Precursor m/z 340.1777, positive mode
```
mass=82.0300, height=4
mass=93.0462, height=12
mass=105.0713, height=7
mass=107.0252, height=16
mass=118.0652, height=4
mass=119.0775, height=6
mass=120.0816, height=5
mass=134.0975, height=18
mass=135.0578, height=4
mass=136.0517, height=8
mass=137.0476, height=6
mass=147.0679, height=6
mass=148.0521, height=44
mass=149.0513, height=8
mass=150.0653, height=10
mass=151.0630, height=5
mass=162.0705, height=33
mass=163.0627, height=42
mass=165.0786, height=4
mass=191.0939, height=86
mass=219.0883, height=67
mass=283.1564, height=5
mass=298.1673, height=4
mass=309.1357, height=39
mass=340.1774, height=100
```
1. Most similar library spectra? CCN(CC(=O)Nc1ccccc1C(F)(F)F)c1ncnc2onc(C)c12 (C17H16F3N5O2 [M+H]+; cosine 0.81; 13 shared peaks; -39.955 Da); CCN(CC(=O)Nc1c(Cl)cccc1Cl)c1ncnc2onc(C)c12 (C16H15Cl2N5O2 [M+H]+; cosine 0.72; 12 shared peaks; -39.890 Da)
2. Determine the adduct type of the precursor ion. [M+H]+
3. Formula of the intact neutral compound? C18H21N5O2
4. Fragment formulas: 219.0883 C10H11N4O2+; 191.0939 C9H11N4O+; 148.0521 C7H6N3O+
5. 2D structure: CCN(CC(=O)Nc1c(C)cccc1C)c1ncnc2onc(C)c12
6. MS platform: Bruker timsTOF Pro 2
7. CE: stepped 20/40/60 eV
8. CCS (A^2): 180.9
